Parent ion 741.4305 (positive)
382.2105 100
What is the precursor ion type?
[2M+Na]+
Formula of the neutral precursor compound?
C20H29N3O3
Write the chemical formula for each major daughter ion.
382.2105 C20H29N3NaO3+
Instrument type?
Bruker timsTOF Pro 2
Energy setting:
40 eV
Collision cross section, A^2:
270.3
